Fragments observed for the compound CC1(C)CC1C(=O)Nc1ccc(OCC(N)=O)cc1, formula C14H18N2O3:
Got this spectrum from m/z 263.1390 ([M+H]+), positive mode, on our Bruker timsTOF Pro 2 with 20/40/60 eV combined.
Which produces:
(77.0388 | 0.18) C6H5+, (94.0656 | 0.33) C6H8N+, (97.0653 | 1.00) C6H9O+, (109.0528 | 0.29) C6H7NO+, (122.0603 | 0.81) C7H8NO+, (206.1174 | 0.21) C12H16NO2+, (218.1186 | 0.56) C13H16NO2+, (263.1395 | 0.66) C14H19N2O3+
CCS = 166.9
